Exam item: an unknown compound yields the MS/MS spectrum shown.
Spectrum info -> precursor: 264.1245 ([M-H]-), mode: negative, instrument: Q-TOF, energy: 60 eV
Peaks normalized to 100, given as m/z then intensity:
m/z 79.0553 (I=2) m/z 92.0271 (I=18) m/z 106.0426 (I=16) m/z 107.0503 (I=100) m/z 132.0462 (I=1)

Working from [M-H]-: M = 264.1245 + 1.0073 = 265.1318 Da.
Taking C14H19NO4 from the 12 candidates at 10 ppm (+1.4 ppm error, RDBE 6).
Fragment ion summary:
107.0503 C7H7O-, loss of C7H11NO3
106.0426 C7H6O-, loss of C7H12NO3
92.0271 C6H4O-, loss of C8H14NO3
Portions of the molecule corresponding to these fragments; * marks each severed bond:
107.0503 *c1ccc(C)cc1O
106.0426 *c1ccc(C)cc1O
92.0271 *c1ccc(*)c(O)c1
Answer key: (tert-butylcarbamoyl)methyl 2-hydroxy-4-methylbenzoate (C14H19NO4); SMILES Cc1ccc(C(=O)OCC(=O)NC(C)(C)C)c(O)c1
